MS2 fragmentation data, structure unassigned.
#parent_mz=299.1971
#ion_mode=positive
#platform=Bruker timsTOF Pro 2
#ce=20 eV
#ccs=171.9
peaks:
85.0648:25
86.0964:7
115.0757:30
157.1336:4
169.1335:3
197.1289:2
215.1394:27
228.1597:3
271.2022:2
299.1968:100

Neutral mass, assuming [M+H]+: 299.1971 - 1.0073 = 298.1898 Da.
Candidate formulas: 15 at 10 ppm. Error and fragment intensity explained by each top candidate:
C8H26N8O2S -0.4 ppm, 97%
C15H26N2O4 +1.9 ppm, 100%
C9H27N6O3P +5.4 ppm, 71%
C8H23FN8O3 +7.1 ppm, 66%
Going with C15H26N2O4 here - most fragments fit it, +1.9 ppm off, RDBE 4.
Reading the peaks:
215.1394 C10H19N2O3+, loss of C5H8O
157.1336 C8H17N2O+, loss of C7H10O3
115.0757 C6H11O2+, loss of C9H16N2O2
86.0964 C5H12N+, loss of C10H15NO4
85.0648 C5H9O+, loss of C10H18N2O3
Here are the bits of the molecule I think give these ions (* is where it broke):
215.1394 *OCC(=O)N1C(C)C(=O)N(C)C(C)C1C
157.1336 *N1C(C)C(=O)N(C)C(C)C1C
115.0757 *COCC1CCCO1
86.0964 *C(C)C(C)N(*)C
The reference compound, CC1C(C)N(C(=O)COCC2CCCO2)C(C)C(=O)N1C, has the formula C15H26N2O4.
